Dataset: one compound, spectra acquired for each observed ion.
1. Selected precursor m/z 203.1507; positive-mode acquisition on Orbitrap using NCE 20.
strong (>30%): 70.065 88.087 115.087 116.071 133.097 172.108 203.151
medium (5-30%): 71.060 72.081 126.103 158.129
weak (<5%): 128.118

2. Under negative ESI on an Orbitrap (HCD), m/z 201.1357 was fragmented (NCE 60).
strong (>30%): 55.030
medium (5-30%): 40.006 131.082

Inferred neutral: 202.1434 from 203.1507 as [M+H]+, 202.1430 from 201.1357 as [M-H]-
Formula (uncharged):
C8H18N4O2
Main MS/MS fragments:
from the [M-H]- precursor, 131.082 C5H11N2O2-; 55.030 C2H3N2-
Which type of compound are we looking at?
Carboxylic acids and derivatives / Amino acids, peptides, and analogues
Proposed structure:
CN=C(NC)NCCCC(N)C(=O)O
Name:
Symmetric dimethylarginine
